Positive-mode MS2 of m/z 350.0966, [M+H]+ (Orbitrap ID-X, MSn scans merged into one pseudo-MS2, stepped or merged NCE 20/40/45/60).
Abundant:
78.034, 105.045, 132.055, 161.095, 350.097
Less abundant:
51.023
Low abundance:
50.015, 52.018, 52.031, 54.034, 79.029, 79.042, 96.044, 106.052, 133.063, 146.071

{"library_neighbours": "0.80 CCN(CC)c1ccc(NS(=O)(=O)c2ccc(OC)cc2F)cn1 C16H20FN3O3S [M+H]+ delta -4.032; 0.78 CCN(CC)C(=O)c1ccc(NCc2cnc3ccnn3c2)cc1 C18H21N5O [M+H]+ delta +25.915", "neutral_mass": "349.0896", "candidate_formulas": "C15H18ClF2NO4 (+0.2 ppm), C16H16FN3O3S (-0.9 ppm), C11H17ClFN7OS (+1.5 ppm), C13H14F3N3O5 (+2.2 ppm); 51 CHNOPSFCl formulas within 5 ppm", "formula": "C16H16FN3O3S", "rdbe": "10", "name": "N-(1-ethyl-1H-benzimidazol-5-yl)-3-fluoro-4-methoxybenzenesulfonamide", "smiles": "CCn1cnc2cc(NS(=O)(=O)c3ccc(OC)c(F)c3)ccc21"}
